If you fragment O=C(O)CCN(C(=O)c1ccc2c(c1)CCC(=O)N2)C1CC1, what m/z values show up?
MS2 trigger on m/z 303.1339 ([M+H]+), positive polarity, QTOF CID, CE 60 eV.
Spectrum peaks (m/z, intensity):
174.056 421
146.061 370
132.046 62
118.066 999
117.058 426
116.052 32
104.050 304
92.049 34
91.055 524
78.034 35
77.039 120
Collision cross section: 172.3
